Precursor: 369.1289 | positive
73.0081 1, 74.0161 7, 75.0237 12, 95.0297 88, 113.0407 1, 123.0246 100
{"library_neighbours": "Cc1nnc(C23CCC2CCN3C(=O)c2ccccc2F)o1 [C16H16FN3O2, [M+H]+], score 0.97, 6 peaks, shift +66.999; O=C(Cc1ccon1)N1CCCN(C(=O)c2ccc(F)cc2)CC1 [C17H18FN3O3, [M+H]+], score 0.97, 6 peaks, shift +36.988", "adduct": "[M+H]+", "formula": "C17H21FN2O4S", "smiles": "C1CCN(C(=O)C2CCCS2(=O)=O)CCN1C(=O)c1ccc(F)cc1", "name": "2-[4-(4-fluorobenzoyl)-1,4-diazepane-1-carbonyl]-1lambda6-thiolane-1,1-dione", "instrument": "Bruker timsTOF Pro 2", "collision_energy": "60 eV", "ccs": "176.3"}
